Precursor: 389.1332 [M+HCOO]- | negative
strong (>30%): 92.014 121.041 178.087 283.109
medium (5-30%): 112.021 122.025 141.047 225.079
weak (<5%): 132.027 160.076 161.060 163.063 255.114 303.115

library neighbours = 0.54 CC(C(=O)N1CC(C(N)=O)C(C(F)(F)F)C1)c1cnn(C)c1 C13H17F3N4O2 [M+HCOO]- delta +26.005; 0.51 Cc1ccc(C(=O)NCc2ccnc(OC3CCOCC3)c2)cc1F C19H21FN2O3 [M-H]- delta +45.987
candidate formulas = C16H19F3N2O3 (+0.6 ppm), C22H20N2S (+0.8 ppm), C10H21FN4O8 (+1.9 ppm), C13H20N4O7 (+5.2 ppm), C11H17F5N6O (-9.9 ppm); 71 CHNOPSFCl formulas within 10 ppm
formula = C16H19F3N2O3
fragments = 283.109 C16H15N2O3-, 178.087 C10H12NO2-, 160.076 C10H10NO-, 141.047 C6H6FN2O-, 122.025 C6H4NO2-, 121.041 C6H5N2O-, 112.021 C5H3FNO-, 92.014 C5H2NO-
rdbe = 7
smiles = FC(F)(F)C1CN(C(=O)CCc2ccc(OC)cc2)CC1C(N)=O
name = (3S,4S)-1-[3-(4-methoxyphenyl)propanoyl]-4-(trifluoromethyl)pyrrolidine-3-carboxamide
instrument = Bruker timsTOF Pro 2
collision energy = 40 eV
ccs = 184.3
